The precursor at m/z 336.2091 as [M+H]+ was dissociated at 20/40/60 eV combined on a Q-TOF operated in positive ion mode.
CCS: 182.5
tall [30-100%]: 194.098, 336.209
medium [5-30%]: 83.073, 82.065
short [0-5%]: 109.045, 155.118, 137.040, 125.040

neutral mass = 335.2009
precursor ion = C18H27FN3O2+
fragments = 194.098 C11H13FNO+, 155.118 C8H15N2O+, 109.045 C7H6F+, 83.073 C5H9N+, 82.065 C5H8N+
diagnostic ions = 109.045 = fluorobenzyl
formula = C18H26FN3O2
rdbe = 7
groups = amide, tertiary amine, benzene ring, piperazine, pyrrolidine, aryl fluoride
smiles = CN1CCN(C(=O)CCN2CCC(Oc3cccc(F)c3)C2)CC1
name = 3-[3-(3-fluorophenoxy)pyrrolidin-1-yl]-1-(4-methylpiperazin-1-yl)propan-1-one
